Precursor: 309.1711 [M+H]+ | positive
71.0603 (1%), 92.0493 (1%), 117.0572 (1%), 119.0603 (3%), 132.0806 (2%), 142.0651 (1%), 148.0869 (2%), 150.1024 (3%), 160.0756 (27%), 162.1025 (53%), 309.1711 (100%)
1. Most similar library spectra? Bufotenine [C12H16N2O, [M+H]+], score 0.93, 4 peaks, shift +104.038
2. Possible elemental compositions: C18H20N4O (+0.4 ppm), C14H25FO6 (+1.0 ppm), C15H29FOS2 (-1.8 ppm), C18H28S2 (+1.9 ppm), C13H20F4N4 (+4.6 ppm); 11 CHNOPSFCl formulas within 5 ppm
3. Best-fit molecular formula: C18H20N4O
4. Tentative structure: C1C2CC(CN1c1ncnc3c1CCC3)c1cccc(=O)n1C2
5. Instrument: Orbitrap ID-X
6. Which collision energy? stepped or merged NCE 20/60
